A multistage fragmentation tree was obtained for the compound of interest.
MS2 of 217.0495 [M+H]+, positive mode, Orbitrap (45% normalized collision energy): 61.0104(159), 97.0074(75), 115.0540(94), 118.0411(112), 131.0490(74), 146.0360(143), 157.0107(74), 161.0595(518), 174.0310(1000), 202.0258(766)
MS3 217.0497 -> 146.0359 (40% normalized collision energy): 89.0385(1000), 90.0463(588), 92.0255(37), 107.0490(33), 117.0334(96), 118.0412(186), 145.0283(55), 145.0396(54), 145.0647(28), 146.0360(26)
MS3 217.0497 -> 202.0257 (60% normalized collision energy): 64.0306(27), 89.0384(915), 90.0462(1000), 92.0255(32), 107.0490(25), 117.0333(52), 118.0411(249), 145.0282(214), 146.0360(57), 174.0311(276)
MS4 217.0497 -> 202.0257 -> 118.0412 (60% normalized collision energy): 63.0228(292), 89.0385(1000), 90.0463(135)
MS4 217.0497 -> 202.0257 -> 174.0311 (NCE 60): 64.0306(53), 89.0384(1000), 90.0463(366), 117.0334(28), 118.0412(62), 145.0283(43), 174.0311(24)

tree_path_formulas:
C12H9O4+ -(CH3)-> C11H6O4+ -(CO)-> C10H6O3+
Formula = C12H8O4
Name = methoxsalen
Smiles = COc1c2occc2cc2ccc(=O)oc12
